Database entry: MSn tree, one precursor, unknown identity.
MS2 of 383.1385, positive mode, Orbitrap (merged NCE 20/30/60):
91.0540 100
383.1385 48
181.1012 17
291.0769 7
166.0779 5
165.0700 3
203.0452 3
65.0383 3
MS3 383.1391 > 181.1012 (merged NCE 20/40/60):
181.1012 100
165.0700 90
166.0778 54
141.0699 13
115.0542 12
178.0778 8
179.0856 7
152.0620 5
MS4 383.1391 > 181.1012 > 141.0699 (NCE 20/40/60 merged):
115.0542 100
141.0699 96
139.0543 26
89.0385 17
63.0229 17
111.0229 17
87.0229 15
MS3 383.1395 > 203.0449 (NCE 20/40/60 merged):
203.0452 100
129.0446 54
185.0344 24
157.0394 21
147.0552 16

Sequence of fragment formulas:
C24H19N2O3+ -(C14H12)-> C10H7N2O3+
1. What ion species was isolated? [M+H]+
2. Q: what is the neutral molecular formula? C24H18N2O3
3. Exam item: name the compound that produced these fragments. 6,7-bis(benzyloxy)-4-oxo-1,4-dihydroquinoline-3-carbonitrile
4. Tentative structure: N#Cc1c[nH]c2cc(OCc3ccccc3)c(OCc3ccccc3)cc2c1=O
